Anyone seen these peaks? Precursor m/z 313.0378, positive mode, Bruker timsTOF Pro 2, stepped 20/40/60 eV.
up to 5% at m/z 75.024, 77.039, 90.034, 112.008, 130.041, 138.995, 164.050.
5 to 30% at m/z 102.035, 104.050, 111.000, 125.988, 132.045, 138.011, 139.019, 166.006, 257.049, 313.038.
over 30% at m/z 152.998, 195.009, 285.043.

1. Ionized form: [M+H-NH3]+
2. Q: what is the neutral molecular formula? C16H12ClN3O3
3. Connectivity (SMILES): N#Cc1ccccc1OCC(=O)Nc1cccc(Cl)c1C(N)=O
